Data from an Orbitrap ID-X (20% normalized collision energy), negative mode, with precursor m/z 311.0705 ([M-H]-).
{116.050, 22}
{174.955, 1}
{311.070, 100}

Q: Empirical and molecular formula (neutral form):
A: C16H13ClN4O
Q: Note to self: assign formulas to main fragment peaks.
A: 116.050 C8H6N-
Q: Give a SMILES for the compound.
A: Cc1ccc(NC(=O)c2n[nH]nc2-c2ccccc2)cc1Cl
